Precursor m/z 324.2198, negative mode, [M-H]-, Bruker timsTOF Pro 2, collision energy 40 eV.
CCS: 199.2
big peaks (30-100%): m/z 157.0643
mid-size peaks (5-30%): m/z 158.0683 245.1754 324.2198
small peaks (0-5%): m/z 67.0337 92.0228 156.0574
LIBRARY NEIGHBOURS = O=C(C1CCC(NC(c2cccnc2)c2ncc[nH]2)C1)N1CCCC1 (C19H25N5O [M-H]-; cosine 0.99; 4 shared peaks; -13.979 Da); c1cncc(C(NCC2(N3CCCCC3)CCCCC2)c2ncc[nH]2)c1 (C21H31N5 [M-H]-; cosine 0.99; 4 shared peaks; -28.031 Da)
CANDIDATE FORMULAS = C19H27N5 (+1.3 ppm), C18H31NO4 (+5.4 ppm), C19H32FNS (+9.6 ppm); 14 CHNOPSFCl formulas within 10 ppm
FORMULA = C19H27N5
GROUPS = secondary amine, tertiary amine, pyridine, pyrrolidine, imidazole
SMILES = c1cncc(C(NC2CCN(CC3CCCC3)C2)c2ncc[nH]2)c1
